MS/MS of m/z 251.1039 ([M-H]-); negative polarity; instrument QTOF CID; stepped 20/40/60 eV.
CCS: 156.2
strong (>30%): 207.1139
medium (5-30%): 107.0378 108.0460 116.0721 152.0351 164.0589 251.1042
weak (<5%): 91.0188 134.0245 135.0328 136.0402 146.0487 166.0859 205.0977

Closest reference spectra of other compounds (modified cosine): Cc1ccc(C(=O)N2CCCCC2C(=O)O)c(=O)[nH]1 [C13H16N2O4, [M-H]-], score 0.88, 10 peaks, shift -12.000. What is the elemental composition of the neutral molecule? C12H16N2O4. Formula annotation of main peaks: 207.1139 C11H15N2O2-, 164.0589 C8H8N2O2-, 135.0328 C7H5NO2-, 134.0245 C7H4NO2-, 116.0721 C5H10NO2-, 108.0460 C6H6NO-, 107.0378 C6H5NO-. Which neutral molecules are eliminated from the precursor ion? CO2 (carbon dioxide) to 207.1139. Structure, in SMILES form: CCCN(CC(=O)O)C(=O)c1ccc(C)[nH]c1=O. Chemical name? 2-[1-(6-methyl-2-oxo-1,2-dihydropyridin-3-yl)-N-propylformamido]acetic acid.
